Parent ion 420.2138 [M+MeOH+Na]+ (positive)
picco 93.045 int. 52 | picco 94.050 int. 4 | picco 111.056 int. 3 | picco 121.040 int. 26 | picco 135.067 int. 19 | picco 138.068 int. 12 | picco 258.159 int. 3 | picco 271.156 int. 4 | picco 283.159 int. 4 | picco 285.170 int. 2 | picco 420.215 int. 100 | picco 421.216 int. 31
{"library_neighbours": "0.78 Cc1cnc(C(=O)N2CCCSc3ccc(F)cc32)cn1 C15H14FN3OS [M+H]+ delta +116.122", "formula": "C19H23N7O", "fragments": "135.067 C6H7N4+; 121.040 C6H5N2O+; 93.045 C5H5N2+", "smiles": "C1CN(c2ccc(C#N)cn2)CCN1C(=O)Nc1cnn(C(C)C2CC2)c1", "name": "4-(5-cyanopyridin-2-yl)-N-[1-(1-cyclopropylethyl)-1H-pyrazol-4-yl]piperazine-1-carboxamide", "instrument": "Bruker timsTOF Pro 2", "collision_energy": "20/40/60 eV combined", "ccs": "201.3"}
